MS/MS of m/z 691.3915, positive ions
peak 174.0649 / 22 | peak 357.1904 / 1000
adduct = [2M+Na]+
formula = C17H26N4O3
precursor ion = C34H52N8NaO6+
smiles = C1CCC(NC(=O)CCCc2nc(C)no2)(C(=O)NCC2CC2)C1
name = N-(cyclopropylmethyl)-1-[4-(3-methyl-1,2,4-oxadiazol-5-yl)butanamido]cyclopentane-1-carboxamide
instrument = Bruker timsTOF Pro 2
collision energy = 60 eV
ccs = 263.1
